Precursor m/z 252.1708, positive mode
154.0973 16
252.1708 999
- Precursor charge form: [M+H]+
- Neutral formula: C13H21N3O2
- Which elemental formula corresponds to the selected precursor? C13H22N3O2+
- Best-matching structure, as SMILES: COc1nc(C)cc(N(C)CC2(O)CCCC2)n1
- Instrument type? Orbitrap ID-X
- Which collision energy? NCE 20
